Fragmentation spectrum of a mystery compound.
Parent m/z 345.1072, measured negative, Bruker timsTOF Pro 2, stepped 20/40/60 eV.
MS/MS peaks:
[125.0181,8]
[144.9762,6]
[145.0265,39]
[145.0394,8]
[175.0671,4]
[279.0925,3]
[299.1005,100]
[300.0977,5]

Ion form [M+HCOO]-; neutral M computed as 345.1072 - 44.9982 = 300.1090.
43 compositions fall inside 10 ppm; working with C14H15F3N2O2 (+1.4 ppm; RDBE 7).
Going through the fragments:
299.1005 C14H14F3N2O2-, loss of formic acid from the adduct (CH2O2)
279.0925 C14H13F2N2O2-, loss of CH3FO2
145.0265 C7H4F3-, loss of C8H12N2O4
Suggested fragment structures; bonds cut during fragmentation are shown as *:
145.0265 *C(F)(F)c1ccc(F)cc1
Structure: FC(F)(C(=O)N1CCCC(C(N)=O)C1)c1ccc(F)cc1 (C14H15F3N2O2).
